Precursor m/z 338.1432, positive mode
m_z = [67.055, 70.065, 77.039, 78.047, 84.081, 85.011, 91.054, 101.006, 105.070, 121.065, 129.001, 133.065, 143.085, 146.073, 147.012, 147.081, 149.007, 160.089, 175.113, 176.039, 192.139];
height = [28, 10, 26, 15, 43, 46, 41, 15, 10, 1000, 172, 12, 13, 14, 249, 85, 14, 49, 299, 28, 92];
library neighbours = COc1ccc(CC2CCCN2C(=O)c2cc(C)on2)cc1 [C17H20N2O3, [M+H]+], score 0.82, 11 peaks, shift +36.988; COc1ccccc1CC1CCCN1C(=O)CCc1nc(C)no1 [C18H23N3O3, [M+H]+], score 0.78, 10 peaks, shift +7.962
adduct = [M+H]+
formula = C17H23NO4S
fragments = 192.139 C12H18NO+, 175.113 C12H15O+, 160.089 C11H12O+, 147.081 C10H11O+, 147.012 C5H7O3S+, 129.001 C5H5O2S+, 121.065 C8H9O+, 84.081 C5H10N+
smiles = COc1ccc(CC2CCCN2C(=O)C2CCS(=O)(=O)C2)cc1
name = 3-{2-[(4-methoxyphenyl)methyl]pyrrolidine-1-carbonyl}-1lambda6-thiolane-1,1-dione
instrument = Bruker timsTOF Pro 2
collision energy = 40 eV
ccs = 173.3
